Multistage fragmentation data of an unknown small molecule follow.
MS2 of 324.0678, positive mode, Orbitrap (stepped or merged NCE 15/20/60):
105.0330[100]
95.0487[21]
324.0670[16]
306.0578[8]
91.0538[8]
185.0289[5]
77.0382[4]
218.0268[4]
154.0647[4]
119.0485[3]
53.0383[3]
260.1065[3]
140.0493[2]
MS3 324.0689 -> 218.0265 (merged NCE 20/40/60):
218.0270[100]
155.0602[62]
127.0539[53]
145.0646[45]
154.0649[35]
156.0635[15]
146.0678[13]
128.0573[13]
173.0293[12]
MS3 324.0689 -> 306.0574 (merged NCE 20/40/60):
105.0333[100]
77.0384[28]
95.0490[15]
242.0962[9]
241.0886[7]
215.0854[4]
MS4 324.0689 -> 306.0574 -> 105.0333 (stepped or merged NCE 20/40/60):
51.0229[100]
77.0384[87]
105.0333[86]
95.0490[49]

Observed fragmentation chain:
C18H14NO3S+ -(C7H6O)-> C11H8NO2S+
C18H14NO3S+ -(H2O)-> C18H12NO2S+ -(C11H7NOS)-> C7H5O+
Which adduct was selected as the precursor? [M+H]+
Empirical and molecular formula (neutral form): C18H13NO3S
Connectivity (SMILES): O=C(CN1c2cccc3cccc(c23)S1(=O)=O)c1ccccc1
